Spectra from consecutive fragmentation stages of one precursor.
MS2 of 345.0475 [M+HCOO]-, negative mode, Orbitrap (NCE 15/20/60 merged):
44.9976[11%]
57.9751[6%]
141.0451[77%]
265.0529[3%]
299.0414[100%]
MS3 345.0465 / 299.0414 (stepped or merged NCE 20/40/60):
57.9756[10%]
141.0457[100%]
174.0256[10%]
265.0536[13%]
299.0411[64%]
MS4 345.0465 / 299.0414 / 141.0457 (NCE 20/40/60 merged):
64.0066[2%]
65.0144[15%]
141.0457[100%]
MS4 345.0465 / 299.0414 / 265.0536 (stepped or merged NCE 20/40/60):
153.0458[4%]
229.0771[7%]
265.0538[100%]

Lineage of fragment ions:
C17H14ClN2O2S-, minus CH2O2 gives C16H12ClN2S-, minus H2S gives C16H10ClN2-
formula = C16H13ClN2S
smiles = C(c1ccc(Cl)cc1)n1cc(C(N)=S)c2ccccc21
